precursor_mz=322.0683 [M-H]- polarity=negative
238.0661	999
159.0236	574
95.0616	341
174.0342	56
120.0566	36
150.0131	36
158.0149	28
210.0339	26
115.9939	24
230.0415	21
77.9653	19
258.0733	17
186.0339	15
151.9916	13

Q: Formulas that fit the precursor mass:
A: C11H15F2N3O4S (+1.4 ppm), C11H19Cl2N5S (+5.4 ppm), C10H18Cl2F3N3O (-7.2 ppm), C17H13N3O2S (+8.4 ppm), C16H15ClFNO3 (+9.7 ppm); 76 CHNOPSFCl formulas within 10 ppm
Q: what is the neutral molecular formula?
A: C11H15F2N3O4S
Q: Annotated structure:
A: CCn1cc(S(=O)(=O)N2CCC(F)(F)C(C(=O)O)C2)cn1
Q: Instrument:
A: Bruker timsTOF Pro 2
Q: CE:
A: 40 eV
Q: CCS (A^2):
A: 160.0
